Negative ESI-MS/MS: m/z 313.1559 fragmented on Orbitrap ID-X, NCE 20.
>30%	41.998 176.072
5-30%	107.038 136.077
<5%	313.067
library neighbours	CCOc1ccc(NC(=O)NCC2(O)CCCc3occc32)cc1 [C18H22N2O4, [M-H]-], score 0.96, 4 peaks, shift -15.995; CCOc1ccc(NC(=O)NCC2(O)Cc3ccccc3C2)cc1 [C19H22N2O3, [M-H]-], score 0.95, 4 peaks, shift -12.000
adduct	[M-H]-
formula	C18H22N2O3
fragments	176.072 C10H10NO2-; 107.038 C6H5NO-; 41.998 CNO-
smiles	CCOc1ccc(NC(=O)NCC(C)(O)c2ccccc2)cc1
